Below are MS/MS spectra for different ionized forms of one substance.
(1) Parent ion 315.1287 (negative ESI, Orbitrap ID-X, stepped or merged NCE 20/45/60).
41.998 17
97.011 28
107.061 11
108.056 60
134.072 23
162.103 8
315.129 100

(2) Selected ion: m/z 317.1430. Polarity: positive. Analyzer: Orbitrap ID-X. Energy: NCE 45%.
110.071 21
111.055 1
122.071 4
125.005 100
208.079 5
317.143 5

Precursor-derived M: 316.1360 from 315.1287 as [M-H]-, 316.1357 from 317.1430 as [M+H]+.
Molecular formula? C16H20N4OS. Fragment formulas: from the [M-H]- precursor, 134.072 C7H8N3-; 108.056 C5H6N3-; 107.061 C6H7N2-; 97.011 C5H5S-; 41.998 CNO-. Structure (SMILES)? c1nc(C)cc(NC2CCN(C(=O)c3cc(C)cs3)CC2)n1.
